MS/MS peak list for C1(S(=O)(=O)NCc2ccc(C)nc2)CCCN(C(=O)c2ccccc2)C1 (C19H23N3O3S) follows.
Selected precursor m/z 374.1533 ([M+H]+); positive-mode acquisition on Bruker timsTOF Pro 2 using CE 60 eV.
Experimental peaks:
77.0385(1.00) "C6H5+"
79.0541(0.08) "C6H7+"
94.0657(0.06) "C6H8N+"
105.0339(0.97) "C7H5O+"
106.0654(0.29) "C7H8N+"
121.0763(0.02) "C7H9N2+"
123.0927(0.07) "C7H11N2+"
Ion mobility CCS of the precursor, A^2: 181.3
